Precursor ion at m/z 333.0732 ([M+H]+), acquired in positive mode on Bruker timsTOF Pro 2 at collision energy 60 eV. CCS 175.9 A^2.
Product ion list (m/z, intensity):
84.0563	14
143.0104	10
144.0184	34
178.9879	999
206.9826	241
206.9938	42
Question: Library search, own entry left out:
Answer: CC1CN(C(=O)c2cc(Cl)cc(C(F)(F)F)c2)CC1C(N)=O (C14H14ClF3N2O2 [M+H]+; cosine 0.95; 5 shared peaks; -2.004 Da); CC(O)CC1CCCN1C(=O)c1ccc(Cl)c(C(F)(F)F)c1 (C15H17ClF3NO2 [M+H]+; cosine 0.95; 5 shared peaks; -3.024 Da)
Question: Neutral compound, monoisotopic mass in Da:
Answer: 332.0652
Question: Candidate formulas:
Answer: C13H12ClF3N4O (+2.3 ppm), C12H16N2O7S (-5.7 ppm), C14H5FN10 (-7.1 ppm), C15H15ClF2O4 (+9.7 ppm); 95 CHNOPSFCl formulas within 10 ppm
Question: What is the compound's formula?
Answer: C13H12ClF3N4O
Question: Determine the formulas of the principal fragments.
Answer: 206.9826 C8H3ClF3O+; 178.9879 C7H3ClF3+
Question: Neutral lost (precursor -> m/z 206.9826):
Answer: C5H10N4
Question: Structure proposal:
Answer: O=C(NCCn1cnnc1C)c1cc(Cl)cc(C(F)(F)F)c1
